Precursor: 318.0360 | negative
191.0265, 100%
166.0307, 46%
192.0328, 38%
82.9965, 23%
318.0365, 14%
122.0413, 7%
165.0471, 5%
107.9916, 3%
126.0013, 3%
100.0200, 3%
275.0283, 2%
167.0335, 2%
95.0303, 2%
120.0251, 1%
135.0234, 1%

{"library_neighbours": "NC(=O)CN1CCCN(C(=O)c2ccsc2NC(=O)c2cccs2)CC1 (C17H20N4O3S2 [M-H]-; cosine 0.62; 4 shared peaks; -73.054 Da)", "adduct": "[M-H]-", "neutral_mass": "319.0427", "formula": "C14H10FN3O3S", "fragments": "191.0265 C9H4FN2O2-; 165.0471 C8H6FN2O-; 122.0413 C7H5FN-; 82.9965 C4H3S-", "smiles": "NC(=O)C(c1ccc(F)cc1)n1nc(-c2cccs2)oc1=O", "name": "2-(4-fluorophenyl)-2-[2-oxo-5-(thiophen-2-yl)-2,3-dihydro-1,3,4-oxadiazol-3-yl]acetamide", "instrument": "Bruker timsTOF Pro 2", "collision_energy": "20/40/60 eV combined", "ccs": "169.0"}
